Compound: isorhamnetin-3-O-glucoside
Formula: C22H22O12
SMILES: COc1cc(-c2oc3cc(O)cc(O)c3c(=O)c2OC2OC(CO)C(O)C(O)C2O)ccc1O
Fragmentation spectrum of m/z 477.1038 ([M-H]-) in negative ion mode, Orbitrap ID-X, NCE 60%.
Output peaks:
243.0293 : 100
271.0242 : 96 "C14H7O6-"
285.0396 : 44 "C15H9O6-"
257.0449 : 36 "C14H9O5-"
270.0162 : 23 "C14H6O6-"
299.0190 : 16 "C15H7O7-"
242.0219 : 13
300.0267 : 11 "C15H8O7-"
314.0421 : 8 "C16H10O7-"
227.0338 : 6
199.0388 : 5
286.0475 : 5 "C15H10O6-"
